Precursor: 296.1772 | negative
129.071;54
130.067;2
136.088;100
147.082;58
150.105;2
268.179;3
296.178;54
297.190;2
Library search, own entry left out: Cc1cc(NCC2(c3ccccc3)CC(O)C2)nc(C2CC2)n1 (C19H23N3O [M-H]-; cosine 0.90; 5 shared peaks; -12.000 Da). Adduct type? [M-H]-. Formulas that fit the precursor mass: C18H23N3O (+1.2 ppm), C13H23F4N3 (+5.6 ppm), C12H28ClN3O3 (+8.6 ppm), C11H28N3O4P (+9.2 ppm); 15 CHNOPSFCl formulas within 10 ppm. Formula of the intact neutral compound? C18H23N3O. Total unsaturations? 9. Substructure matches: alcohol, benzene ring, pyrimidine. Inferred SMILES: CC(C)c1nccc(NCC2(c3ccccc3)CC(O)C2)n1. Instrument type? Bruker timsTOF Pro 2. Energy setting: 20/40/60 eV combined. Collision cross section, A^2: 177.2.
